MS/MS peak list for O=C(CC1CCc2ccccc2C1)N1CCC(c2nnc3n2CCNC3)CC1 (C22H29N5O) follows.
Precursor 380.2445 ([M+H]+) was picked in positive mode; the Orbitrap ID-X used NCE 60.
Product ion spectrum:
56.049;5 C3H6N+
82.065;8 C5H8N+
94.065;4 C6H8N+
96.081;4 C6H10N+
108.080;2 C7H10N+
125.082;18 C5H9N4+
129.070;64 C10H9+
145.101;2 C11H13+
148.087;5 C8H10N3+
165.113;3 C8H13N4+
191.129;6 C10H15N4+
206.140;8 C10H16N5+
208.156;100 C10H18N5+
